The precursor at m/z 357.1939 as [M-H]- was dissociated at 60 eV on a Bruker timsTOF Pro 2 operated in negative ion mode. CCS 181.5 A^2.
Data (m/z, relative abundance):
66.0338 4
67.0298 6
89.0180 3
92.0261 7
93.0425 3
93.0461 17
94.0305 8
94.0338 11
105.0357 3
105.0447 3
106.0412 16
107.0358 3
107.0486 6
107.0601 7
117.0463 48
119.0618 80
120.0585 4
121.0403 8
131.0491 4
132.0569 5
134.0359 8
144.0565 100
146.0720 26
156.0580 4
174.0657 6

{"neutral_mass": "358.2005", "precursor_ion": "C19H25N4O3-", "fragments": "146.0720 C8H8N3-, 144.0565 C8H6N3-, 134.0359 C6H4N3O-, 121.0403 C6H5N2O-, 119.0618 C7H7N2-, 117.0463 C7H5N2-, 106.0412 C5H4N3-, 93.0461 C5H5N2-", "formula": "C19H26N4O3", "rdbe": "9", "groups": "amide; methoxy; tertiary amine; benzene ring; pyrrolidine; imidazole", "smiles": "COc1cccc(CN(C)C(=O)CN2CC(OC)CC2c2ncc[nH]2)c1"}
